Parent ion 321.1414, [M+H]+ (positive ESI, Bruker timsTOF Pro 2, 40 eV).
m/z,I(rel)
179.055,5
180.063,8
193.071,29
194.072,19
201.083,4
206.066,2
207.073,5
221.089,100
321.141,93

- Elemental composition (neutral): C17H18F2N2O2
- Resolved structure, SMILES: C1CN(c2cc(C)nc3c(F)c(F)ccc23)CC2(CCOC2)O1
